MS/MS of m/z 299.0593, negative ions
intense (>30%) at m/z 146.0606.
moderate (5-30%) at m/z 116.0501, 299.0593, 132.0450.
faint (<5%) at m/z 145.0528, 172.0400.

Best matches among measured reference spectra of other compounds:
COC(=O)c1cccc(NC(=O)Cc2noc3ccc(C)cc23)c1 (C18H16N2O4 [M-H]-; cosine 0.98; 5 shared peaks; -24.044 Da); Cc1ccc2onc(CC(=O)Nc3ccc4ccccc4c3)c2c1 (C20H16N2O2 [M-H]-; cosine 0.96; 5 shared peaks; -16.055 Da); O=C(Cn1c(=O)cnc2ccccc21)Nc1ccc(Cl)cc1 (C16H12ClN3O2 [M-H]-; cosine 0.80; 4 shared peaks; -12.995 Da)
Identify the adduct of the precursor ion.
[M-H]-
Formulas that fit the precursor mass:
C16H13ClN2O2 (+0.1 ppm), C13H16O6S (-0.6 ppm), C8H15Cl2FN6O (-0.9 ppm), C11H16ClF3N2S (-3.0 ppm), C10H17FO7S (-4.4 ppm); 24 CHNOPSFCl formulas within 5 ppm
Molecular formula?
C16H13ClN2O2
Any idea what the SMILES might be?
Cc1cccc2c(CC(=O)Nc3ccc(Cl)cc3)noc12
Which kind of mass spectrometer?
Orbitrap ID-X
Energy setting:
NCE 45
